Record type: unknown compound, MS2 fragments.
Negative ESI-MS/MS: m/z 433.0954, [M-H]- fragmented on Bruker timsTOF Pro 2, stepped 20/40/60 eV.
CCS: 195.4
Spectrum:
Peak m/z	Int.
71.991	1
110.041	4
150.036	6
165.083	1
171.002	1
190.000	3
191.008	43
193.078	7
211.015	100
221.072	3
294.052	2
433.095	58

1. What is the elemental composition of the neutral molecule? C20H17F3N4O2S
2. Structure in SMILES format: CN(CC(=O)Nc1cccc(F)c1)CC(=O)Nc1nc(-c2cc(F)ccc2F)cs1
3. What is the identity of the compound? N-[4-(2,5-difluorophenyl)-1,3-thiazol-2-yl]-2-({[(3-fluorophenyl)carbamoyl]methyl}(methyl)amino)acetamide
